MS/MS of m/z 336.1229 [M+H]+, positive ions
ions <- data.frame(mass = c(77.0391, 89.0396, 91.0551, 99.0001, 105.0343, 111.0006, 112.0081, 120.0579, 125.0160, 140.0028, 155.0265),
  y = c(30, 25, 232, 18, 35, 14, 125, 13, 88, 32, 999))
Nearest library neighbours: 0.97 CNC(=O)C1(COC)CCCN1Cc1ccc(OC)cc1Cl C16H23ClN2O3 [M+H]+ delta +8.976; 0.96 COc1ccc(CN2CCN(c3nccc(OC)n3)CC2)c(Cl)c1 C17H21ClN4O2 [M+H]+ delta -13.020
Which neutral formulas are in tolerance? C10H21ClF3N5S (-0.6 ppm), C9H22FN3O7S (-1.9 ppm), C15H18ClN5O2 (+2.2 ppm), C10H18FN7O3S (-5.9 ppm), C18H22FNS2 (-6.4 ppm); 68 CHNOPSFCl formulas within 10 ppm
Candidate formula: C15H18ClN5O2
Are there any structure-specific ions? 125.0160 = chlorobenzyl; 91.0551 = benzyl/tropylium; 77.0391 = phenyl
Resolved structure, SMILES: COc1ccc(CN2CCC(n3cc(C(N)=O)nn3)C2)c(Cl)c1
Instrument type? Bruker timsTOF Pro 2
CE: 60 eV
Collision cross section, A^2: 181.5
